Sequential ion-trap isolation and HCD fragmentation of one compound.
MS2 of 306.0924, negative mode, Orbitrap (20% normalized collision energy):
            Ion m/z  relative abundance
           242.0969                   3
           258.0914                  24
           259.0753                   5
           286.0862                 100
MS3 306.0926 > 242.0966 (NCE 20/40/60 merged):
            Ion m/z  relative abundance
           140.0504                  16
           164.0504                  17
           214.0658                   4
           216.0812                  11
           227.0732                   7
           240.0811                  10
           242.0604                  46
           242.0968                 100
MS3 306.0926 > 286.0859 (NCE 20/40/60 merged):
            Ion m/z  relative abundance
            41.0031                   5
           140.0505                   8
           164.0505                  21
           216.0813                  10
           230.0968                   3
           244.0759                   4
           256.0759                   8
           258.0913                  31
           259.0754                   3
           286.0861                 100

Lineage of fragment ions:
C19H13FNO2- -(CHFO2)-> C18H12N-
C19H13FNO2- -(FH)-> C19H12NO2-
Adduct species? [M-H]-. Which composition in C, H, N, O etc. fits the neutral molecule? C19H14FNO2. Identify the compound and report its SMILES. OC(=O)CCc1ccc(C#Cc2ccccc2CC#N)cc1F.
